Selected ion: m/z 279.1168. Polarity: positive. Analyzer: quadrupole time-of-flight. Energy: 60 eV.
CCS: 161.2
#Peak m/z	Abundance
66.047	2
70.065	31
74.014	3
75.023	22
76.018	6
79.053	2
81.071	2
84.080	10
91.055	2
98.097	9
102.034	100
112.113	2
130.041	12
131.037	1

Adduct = [M+H]+
Candidate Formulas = C14H15F5 (+0.5 ppm), C12H12F2N6 (+1.3 ppm), C14H18N2O2S (+2.2 ppm), C13H23ClO2S (-4.3 ppm), C11H17ClF2N4 (-5.2 ppm); 28 CHNOPSFCl formulas within 10 ppm
Formula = C14H18N2O2S
Precursor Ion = C14H19N2O2S+
Fragments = 102.034 C7H4N+, 98.097 C6H12N+, 84.080 C5H10N+, 75.023 C6H3+, 70.065 C4H8N+
Smiles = N#Cc1cccc(S(=O)(=O)N2CCCCCCC2)c1
